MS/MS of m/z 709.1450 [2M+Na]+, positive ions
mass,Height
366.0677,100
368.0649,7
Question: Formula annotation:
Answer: C19H15ClFNO2
Question: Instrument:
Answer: Bruker timsTOF Pro 2
Question: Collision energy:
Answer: 20 eV
Question: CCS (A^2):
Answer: 240.7
